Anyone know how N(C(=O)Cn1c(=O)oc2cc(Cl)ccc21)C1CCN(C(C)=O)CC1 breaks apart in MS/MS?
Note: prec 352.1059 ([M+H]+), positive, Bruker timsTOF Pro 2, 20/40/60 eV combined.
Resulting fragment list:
**dominant (> 30 %)** 352.106	84.081	310.095
**intermediate (5–30 %)** 126.092	182.001	111.000
**minor (≤ 5 %)** 138.011	209.995	82.065
CCS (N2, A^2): 176.5
